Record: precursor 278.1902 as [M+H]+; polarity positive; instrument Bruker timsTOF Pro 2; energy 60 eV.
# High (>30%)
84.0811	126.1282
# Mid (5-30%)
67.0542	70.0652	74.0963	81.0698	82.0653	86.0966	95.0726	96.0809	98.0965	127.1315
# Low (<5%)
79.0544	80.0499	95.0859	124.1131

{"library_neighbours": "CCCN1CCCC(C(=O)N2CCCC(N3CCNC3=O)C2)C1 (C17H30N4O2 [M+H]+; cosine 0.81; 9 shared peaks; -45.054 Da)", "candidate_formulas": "C12H27N3O2S (+1.9 ppm), C17H24FNO (-4.6 ppm), C13H28NO3P (+8.1 ppm); 8 CHNOPSFCl formulas within 10 ppm", "formula": "C12H27N3O2S", "groups": "tertiary amine, sulfonamide, piperidine", "smiles": "CCN(CC)CCCC1CCN(S(N)(=O)=O)CC1", "name": "4-[3-(diethylamino)propyl]piperidine-1-sulfonamide"}
